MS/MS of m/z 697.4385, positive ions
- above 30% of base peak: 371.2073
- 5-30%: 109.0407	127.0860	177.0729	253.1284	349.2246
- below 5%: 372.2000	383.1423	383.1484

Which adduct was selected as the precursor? [2M+H]+
What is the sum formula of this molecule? C18H28N4O3
Fragment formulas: 349.2246 C18H29N4O3+; 253.1284 C11H17N4O3+; 127.0860 C6H11N2O+; 109.0407 C5H5N2O+
How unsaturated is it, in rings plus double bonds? 7
Suggested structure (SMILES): C1(NC(=O)c2cnn(C)c2)CCN(C(=O)OCC2CCCCC2)CC1
Instrument: Bruker timsTOF Pro 2
CE: 40 eV
Collision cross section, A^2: 263.7
